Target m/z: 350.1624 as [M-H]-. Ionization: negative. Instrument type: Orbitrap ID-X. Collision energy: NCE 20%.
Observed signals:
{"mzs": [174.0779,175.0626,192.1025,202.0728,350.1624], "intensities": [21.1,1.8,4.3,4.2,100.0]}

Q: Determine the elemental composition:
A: C19H21N5O2
Q: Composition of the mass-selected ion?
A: C19H20N5O2-
Q: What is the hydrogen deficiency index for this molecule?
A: 12
Q: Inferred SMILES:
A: CC(O)(CCc1ccccc1)C(=O)NCc1nc(-c2ccccn2)n[nH]1
